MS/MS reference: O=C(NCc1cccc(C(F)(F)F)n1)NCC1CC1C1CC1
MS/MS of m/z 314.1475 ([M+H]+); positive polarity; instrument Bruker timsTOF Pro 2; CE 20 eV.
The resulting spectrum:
MZ:314.1480, rel:0.84; MZ:205.0504, rel:0.04; MZ:203.0438, rel:1.00; MZ:178.0720, rel:0.06
MZ:177.0631, rel:0.95; MZ:138.0915, rel:0.89; MZ:112.1110, rel:0.19; MZ:110.0961, rel:0.03
MZ:95.0856, rel:0.27; MZ:70.0653, rel:0.10
CCS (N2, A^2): 166.0
